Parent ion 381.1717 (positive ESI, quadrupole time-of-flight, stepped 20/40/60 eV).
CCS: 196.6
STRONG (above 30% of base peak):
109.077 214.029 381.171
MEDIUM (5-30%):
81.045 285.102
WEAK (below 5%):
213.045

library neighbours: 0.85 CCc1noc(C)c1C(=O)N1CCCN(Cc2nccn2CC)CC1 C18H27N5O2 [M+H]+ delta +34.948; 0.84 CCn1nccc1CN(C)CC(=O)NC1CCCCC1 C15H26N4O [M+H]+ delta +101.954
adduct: [M+H]+
formula: C16H24N6O3S
fragments: 285.102 C11H17N4O3S+; 109.077 C6H9N2+; 81.045 C4H5N2+
smiles: CCn1cc(CN(C(=O)c2cc3n(n2)CCN(C)S3(=O)=O)C(C)C)cn1
